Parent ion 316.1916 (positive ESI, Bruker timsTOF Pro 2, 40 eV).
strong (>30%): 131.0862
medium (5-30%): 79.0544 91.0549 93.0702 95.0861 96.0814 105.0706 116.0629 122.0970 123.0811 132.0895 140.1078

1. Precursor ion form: [M+H]+
2. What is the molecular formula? C19H25NO3
3. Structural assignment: O=C(Cc1cccc(C2CC2)c1)NC1CC(O)C12CCOCC2
